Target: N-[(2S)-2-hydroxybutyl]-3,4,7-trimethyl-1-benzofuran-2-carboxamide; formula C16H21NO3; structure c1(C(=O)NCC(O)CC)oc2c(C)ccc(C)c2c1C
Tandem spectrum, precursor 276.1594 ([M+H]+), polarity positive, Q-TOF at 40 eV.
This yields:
strong (>30%): 187.076
medium (5-30%): 91.055 116.063 131.086
weak (<5%): 115.054 129.071 159.080
